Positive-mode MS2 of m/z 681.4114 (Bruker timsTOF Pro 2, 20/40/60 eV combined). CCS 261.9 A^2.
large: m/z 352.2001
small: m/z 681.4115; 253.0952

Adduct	[2M+Na]+
Formula	C19H27N3O2
Fragments	352.2001 C19H27N3NaO2+
Rdbe	8
Groups	amide, urea, benzene ring
Smiles	O=C(NCCCC(=O)N1CCc2ccccc21)NC1CCCCC1
Name	1-cyclohexyl-3-[4-(2,3-dihydro-1H-indol-1-yl)-4-oxobutyl]urea
